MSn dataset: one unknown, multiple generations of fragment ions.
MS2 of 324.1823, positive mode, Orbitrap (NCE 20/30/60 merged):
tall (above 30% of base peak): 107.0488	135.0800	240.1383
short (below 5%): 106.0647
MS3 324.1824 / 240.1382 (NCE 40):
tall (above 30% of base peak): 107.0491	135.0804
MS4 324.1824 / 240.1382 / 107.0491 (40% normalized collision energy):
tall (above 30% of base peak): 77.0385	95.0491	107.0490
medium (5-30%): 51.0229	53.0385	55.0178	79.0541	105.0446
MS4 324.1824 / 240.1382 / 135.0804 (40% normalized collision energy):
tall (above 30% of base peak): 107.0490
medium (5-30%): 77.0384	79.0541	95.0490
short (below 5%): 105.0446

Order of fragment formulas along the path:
C18H22N5O+, minus C2H4N4 gives C16H18NO+, minus C9H11N gives C7H7O+
C18H22N5O+, minus C2H4N4 gives C16H18NO+, minus C7H7N gives C9H11O+
Q: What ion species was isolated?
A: [M+H]+
Q: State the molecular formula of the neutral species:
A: C18H21N5O
Q: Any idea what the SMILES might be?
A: CCOc1ccc(CNc2ccc(CNc3ncn[nH]3)cc2)cc1
Q: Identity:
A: N-{4-[(4-ethoxybenzyl)amino]benzyl}-1H-1,2,4-triazol-5-amine
